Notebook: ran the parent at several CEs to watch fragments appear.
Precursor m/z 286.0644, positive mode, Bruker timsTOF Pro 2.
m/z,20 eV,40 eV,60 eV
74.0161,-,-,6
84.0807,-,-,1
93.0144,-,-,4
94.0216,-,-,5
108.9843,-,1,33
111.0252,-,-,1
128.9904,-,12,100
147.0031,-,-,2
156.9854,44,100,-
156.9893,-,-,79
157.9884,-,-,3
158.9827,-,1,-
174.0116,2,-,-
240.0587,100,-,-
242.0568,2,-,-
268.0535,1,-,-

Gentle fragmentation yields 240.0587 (C12H12ClFNO+) as the main ion, while stronger fragmentation makes 128.9904 (C6H3ClF+) the main ion.
1. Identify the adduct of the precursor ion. [M+H]+
2. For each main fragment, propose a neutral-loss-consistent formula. 240.0587 C12H12ClFNO+, 156.9854 C7H3ClFO+, 128.9904 C6H3ClF+, 108.9843 C6H2Cl+
3. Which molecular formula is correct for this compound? C13H13ClFNO3
4. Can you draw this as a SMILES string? O=C(NC1(C(=O)O)CCCC1)c1cc(Cl)ccc1F
5. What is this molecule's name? 1-(5-chloro-2-fluorobenzamido)cyclopentane-1-carboxylic acid
